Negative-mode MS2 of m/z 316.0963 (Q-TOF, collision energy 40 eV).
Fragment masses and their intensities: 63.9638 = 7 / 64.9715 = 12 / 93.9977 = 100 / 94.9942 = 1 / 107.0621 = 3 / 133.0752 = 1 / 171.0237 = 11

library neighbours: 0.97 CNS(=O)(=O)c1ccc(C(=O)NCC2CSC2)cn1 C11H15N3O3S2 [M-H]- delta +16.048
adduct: [M-H]-
candidate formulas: C9H17F2N3O7 (+0.4 ppm), C18H14F3NO (+2.6 ppm), C12H19N3O5S (-3.0 ppm), C15H21ClFNOS (+6.1 ppm), C14H21Cl2N3O (-8.2 ppm); 52 CHNOPSFCl formulas within 10 ppm
formula: C12H19N3O5S
precursor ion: C12H18N3O5S-
groups: amide; methoxy; sulfonamide; pyridine
smiles: CNS(=O)(=O)c1ccc(C(=O)NC(C)C(OC)OC)cn1
